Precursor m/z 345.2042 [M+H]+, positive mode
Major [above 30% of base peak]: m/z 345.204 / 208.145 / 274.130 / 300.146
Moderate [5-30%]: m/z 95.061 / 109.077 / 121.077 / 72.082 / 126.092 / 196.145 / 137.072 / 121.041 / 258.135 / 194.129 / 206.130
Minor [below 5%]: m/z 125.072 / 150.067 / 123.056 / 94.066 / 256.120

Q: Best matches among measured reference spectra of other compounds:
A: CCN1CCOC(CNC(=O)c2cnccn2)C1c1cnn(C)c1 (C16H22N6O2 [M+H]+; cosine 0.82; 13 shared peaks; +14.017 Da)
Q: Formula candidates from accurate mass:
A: C17H24N6O2 (+2.5 ppm), C17H32N2OS2 (+3.8 ppm), C22H26F2O (+5.1 ppm), C12H30FN4O4P (-5.7 ppm); 38 CHNOPSFCl formulas within 10 ppm
Q: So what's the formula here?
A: C17H24N6O2
Q: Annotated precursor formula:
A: C17H25N6O2+
Q: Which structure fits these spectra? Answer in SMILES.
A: CCN1CCOC(CNC(=O)c2ccnnc2C)C1c1cnn(C)c1
Q: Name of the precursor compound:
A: N-{[(2S,3S)-4-ethyl-3-(1-methyl-1H-pyrazol-4-yl)morpholin-2-yl]methyl}-3-methylpyridazine-4-carboxamide
Q: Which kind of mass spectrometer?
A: Bruker timsTOF Pro 2
Q: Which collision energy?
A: 20/40/60 eV combined
Q: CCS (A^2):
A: 188.1
